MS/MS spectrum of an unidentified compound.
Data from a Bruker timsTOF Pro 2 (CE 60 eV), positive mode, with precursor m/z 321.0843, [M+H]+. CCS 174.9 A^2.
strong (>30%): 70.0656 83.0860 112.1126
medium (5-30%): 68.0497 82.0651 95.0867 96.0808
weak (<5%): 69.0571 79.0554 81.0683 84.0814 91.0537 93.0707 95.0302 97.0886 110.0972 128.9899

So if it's [M+H]+, the molecule itself is 321.0843 - 1.0073 = 320.0770 Da.
Got 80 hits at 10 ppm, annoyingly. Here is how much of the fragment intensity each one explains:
C10H13FN4O7 +0.6 ppm, 100%
C7H13F4N6O2P -1.1 ppm, 100%
C13H18ClFN2O2S +2.7 ppm, 100%
C11H14F6N2S -3.6 ppm, 100%
C19H13FN2S -4.1 ppm, 100%
No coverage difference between C13H18ClFN2O2S and C10H13FN4O7 was observed; formula = C13H18ClFN2O2S (+2.7 ppm, RDBE 5).
Key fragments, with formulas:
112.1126 C7H14N+, loss of C6H5ClFNO2S
96.0808 C6H10N+, loss of C7H9ClFNO2S
83.0860 C6H11+, loss of C7H8ClFN2O2S
70.0656 C4H8N+, loss of C9H11ClFNO2S
68.0497 C4H6N+, loss of C9H13ClFNO2S
Bond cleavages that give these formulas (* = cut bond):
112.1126 *C1CCNCC1(C)C
70.0656 *NCC(*)(C)C
68.0497 *NCC(*)(C)C
Everything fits CC1(C)CNCCC1NS(=O)(=O)c1cc(F)cc(Cl)c1, a C13H18ClFN2O2S molecule.
